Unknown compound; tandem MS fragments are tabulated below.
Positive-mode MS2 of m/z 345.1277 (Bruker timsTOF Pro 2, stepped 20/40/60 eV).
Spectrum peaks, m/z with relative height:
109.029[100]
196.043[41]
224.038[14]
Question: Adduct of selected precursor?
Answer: [M+H]+
Question: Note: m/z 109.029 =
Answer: C6H5O2+
Question: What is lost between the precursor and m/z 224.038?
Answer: C8H11N
Question: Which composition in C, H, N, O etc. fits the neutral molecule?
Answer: C18H20N2O3S
Question: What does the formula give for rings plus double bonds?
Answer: 10
Question: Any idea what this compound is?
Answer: N-(2,3-dimethylphenyl)-3-(3-methylfuran-2-carbonyl)-1,3-thiazolidine-4-carboxamide
Question: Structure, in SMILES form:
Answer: C1SCC(C(=O)Nc2cccc(C)c2C)N1C(=O)c1occc1C
